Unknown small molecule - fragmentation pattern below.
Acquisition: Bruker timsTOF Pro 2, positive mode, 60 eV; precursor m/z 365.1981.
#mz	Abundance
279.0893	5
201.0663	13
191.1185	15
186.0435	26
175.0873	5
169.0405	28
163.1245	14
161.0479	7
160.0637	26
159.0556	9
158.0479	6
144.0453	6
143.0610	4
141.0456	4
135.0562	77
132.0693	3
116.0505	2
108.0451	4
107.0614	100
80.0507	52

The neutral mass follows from [M+H]+ as 365.1981 - 1.0073 = 364.1908 Da.
Elemental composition C21H24N4O2 (+2.5 ppm, RDBE 12), picked from 49 formulas within 10 ppm.
Assign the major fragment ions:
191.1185 C11H15N2O+, loss of C10H10N2O
186.0435 C10H6N2O2+, loss of C11H19N2
169.0405 C10H5N2O+, loss of C11H20N2O
163.1245 C10H15N2+, loss of C11H10N2O2
160.0637 C9H8N2O+, loss of C12H17N2O
135.0562 C7H7N2O+, loss of C14H18N2O
107.0614 C6H7N2+, loss of C15H18N2O2
Annotated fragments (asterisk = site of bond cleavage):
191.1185 *C(=O)c1cnn(CC(C)C)c1C1CC1
186.0435 *Oc1ccc2cc(NC(*)=O)ccc2n1
169.0405 *C(=O)Nc1ccc2nc(*)ccc2c1
163.1245 *c1cnn(CC(C)C)c1C1CC1
Assigned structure COc1ccc2cc(NC(=O)c3cnn(CC(C)C)c3C3CC3)ccc2n1; molecular formula C21H24N4O2.
